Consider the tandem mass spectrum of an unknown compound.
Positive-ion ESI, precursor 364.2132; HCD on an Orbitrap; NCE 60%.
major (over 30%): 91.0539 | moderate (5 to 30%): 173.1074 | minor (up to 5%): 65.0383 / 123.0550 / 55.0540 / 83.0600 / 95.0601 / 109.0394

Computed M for [M+H]+: 364.2132 - 1.0073 = 363.2059
16 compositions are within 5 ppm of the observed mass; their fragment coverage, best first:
C21H25N5O 0.0 ppm, 100%
C18H26FN5O2 -3.1 ppm, 100%
C19H30N3O2P -4.5 ppm, 100%
C13H29N7O3S +1.8 ppm, 94%
C13H27ClFN9 -0.8 ppm, 91%
Fragment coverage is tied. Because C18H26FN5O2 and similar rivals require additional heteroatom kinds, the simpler C21H25N5O is chosen (0.0 ppm; RDBE 12).
Fragment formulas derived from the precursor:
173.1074 C11H13N2+, loss of C10H13N3O
123.0550 C6H7N2O+, loss of C15H19N3
91.0539 C7H7+, loss of C14H19N5O; benzyl/tropylium
Fragment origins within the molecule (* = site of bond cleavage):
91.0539 *Cc1ccccc1
Annotation: Cn1cc(C(=O)Nc2cnn(Cc3ccccc3)c2)c(C2CCCCC2)n1, C21H25N5O
